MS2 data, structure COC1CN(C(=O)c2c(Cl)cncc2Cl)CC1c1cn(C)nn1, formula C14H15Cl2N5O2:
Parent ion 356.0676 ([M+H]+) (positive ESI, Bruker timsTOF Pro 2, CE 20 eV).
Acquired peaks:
strong (>30%): 356.068 [C14H16Cl2N5O2+]
medium (5-30%): 122.084 [C7H10N2+] 126.092 173.951 [C6H2Cl2NO+] 281.012 324.041 [C13H12Cl2N5O+]
